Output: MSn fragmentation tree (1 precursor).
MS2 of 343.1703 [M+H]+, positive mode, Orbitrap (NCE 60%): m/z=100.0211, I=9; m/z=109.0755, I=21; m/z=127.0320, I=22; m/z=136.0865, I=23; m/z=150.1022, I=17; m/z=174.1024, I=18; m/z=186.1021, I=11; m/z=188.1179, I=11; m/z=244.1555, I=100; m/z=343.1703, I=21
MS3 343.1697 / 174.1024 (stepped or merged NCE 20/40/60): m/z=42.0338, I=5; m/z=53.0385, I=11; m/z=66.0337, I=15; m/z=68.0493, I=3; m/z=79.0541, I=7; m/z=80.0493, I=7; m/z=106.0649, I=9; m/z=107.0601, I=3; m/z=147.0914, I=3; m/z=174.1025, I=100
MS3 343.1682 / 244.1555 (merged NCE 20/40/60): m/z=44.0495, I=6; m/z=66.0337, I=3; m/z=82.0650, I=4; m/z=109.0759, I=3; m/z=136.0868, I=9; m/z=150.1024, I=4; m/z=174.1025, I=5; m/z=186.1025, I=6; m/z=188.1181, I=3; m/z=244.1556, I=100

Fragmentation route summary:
C17H23N6S+, minus C7H11N3S gives C10H12N3+
FORMULA: C17H22N6S
SMILES: Cc1ncnc(N2CC3CN(c4nc(C5CC5)ns4)CC3C2)c1C
